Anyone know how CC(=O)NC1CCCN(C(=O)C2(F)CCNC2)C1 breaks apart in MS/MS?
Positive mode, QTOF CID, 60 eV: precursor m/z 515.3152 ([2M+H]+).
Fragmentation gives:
high [>30%]:
143.119 [C7H15N2O+], 96.045, 169.097 [C8H13N2O2+], 258.161 [C12H21FN3O2+], 127.087 [C6H11N2O+]
mid [5-30%]:
229.135 [C11H18FN2O2+], 88.057 [C4H7FN+], 116.050 [C5H7FNO+], 112.076 [C6H10NO+]
CCS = 219.3
